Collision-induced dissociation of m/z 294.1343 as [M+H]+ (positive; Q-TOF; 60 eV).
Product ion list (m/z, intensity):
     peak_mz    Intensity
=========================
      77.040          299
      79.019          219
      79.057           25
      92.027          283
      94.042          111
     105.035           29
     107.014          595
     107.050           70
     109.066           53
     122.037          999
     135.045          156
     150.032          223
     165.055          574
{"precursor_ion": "C15H20NO5+", "diagnostic_ions": "135.045 = methylenedioxybenzyl or methoxybenzoyl, 105.035 = benzoyl, 77.040 = phenyl", "formula": "C15H19NO5", "name": "1-(2,4-dimethoxybenzoyl)piperidine-2-carboxylic acid", "smiles": "c1c(OC)ccc(C(=O)N2CCCCC2C(=O)O)c1OC"}
